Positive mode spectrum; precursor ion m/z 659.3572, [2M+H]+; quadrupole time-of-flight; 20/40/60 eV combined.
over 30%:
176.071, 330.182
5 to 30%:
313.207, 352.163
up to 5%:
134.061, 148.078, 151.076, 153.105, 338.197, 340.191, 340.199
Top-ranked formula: C18H23N3O3. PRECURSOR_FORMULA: C36H47N6O6+. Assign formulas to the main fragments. 330.182 C18H24N3O3+; 176.071 C10H10NO2+. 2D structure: O=C(C)NCc1ccc(C(=O)N(C)C2CCN(CC=C)C2=O)cc1. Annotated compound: 4-(acetamidomethyl)-N-methyl-N-[2-oxo-1-(prop-2-en-1-yl)pyrrolidin-3-yl]benzamide.
